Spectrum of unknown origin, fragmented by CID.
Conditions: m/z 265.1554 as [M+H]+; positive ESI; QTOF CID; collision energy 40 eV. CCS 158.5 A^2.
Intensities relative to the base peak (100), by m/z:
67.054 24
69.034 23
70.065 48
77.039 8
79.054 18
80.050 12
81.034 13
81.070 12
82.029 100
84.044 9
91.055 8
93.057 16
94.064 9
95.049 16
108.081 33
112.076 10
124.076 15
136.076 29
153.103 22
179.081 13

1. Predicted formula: C14H20N2O3
2. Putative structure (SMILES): Cc1cc(C2CCCN2C(=O)C2CCOC2C)on1
